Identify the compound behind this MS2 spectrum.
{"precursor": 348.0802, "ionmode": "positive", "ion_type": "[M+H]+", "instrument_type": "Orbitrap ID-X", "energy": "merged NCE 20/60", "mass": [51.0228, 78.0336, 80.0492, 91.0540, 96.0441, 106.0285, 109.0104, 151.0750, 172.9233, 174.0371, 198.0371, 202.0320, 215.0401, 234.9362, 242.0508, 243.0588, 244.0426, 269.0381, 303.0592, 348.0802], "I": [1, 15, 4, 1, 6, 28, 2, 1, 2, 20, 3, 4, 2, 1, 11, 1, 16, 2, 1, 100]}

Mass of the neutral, [M+H]+ basis: 348.0802 - 1.0073 = 347.0729 Da
51 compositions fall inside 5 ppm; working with C19H13N3O2S (+0.2 ppm; RDBE 15).
Can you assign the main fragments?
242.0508 C13H10N2OS+, loss of C6H4NO
106.0285 C6H4NO+, loss of C13H10N2OS
80.0492 C5H6N+, loss of C14H8N2O2S
78.0336 C5H4N+, loss of C14H10N2O2S
Explained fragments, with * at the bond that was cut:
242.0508 *Nc1ccc(-c2nc3ccccc3s2)c(O)c1
106.0285 *C(=O)c1cccnc1
80.0492 *c1cccnc1
78.0336 *c1cccnc1
Record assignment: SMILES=O=C(Nc1ccc(-c2nc3ccccc3s2)c(O)c1)c1cccnc1; formula=C19H13N3O2S
